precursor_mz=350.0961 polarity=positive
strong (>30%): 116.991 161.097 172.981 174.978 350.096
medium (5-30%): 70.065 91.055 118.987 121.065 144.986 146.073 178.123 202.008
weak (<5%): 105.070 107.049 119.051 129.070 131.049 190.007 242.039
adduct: [M+H]+
neutral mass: 349.0881
formula: C18H17ClFNO3
fragments: 178.123 C11H16NO+; 172.981 C7H3ClFO2+; 161.097 C11H13O+; 116.991 C5H3ClF+; 91.055 C7H7+
groups: amide; phenol; methoxy; benzene ring; pyrrolidine; aryl fluoride; aryl chloride
smiles: COc1ccccc1C1CCN(C(=O)c2cc(F)cc(Cl)c2O)C1
name: 2-chloro-4-fluoro-6-[3-(2-methoxyphenyl)pyrrolidine-1-carbonyl]phenol
instrument: Bruker timsTOF Pro 2
collision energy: 20/40/60 eV combined
ccs: 178.8
